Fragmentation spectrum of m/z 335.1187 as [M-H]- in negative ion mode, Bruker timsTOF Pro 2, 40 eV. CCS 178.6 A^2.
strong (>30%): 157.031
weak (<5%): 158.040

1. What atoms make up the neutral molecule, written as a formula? C15H20N4O3S
2. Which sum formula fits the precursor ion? C15H19N4O3S-
3. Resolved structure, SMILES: CCCn1c(SCC(=O)NCc2ccc(OC)cc2)n[nH]c1=O
